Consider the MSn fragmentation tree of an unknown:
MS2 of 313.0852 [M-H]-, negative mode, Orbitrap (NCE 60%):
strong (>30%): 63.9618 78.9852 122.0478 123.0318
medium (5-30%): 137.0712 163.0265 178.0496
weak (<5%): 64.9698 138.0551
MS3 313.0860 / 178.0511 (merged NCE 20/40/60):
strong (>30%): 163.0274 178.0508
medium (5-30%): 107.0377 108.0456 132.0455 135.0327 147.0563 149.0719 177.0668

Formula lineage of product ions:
C13H17N2O5S-, minus C4H9NO2S gives C9H8NO3-
Empirical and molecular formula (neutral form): C13H18N2O5S. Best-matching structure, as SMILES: COc1cn(CC(=O)NC2CCS(=O)(=O)C2)c(C)cc1=O.
